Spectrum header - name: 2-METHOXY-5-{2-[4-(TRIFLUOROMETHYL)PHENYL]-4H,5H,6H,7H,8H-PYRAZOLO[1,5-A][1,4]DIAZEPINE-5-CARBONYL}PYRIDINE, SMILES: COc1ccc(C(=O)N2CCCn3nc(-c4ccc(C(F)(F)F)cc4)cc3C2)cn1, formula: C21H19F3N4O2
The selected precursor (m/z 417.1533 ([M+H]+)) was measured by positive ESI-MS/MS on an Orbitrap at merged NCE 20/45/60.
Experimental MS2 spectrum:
136.0391, 999 "C7H6NO2+" | 417.1531, 754 "C21H20F3N4O2+" | 108.0440, 73 "C6H6NO+" | 95.0125, 69 | 138.0548, 57 "C7H8NO2+" | 80.0492, 34 "C5H6N+" | 397.1471, 23 "C21H19F2N4O2+"
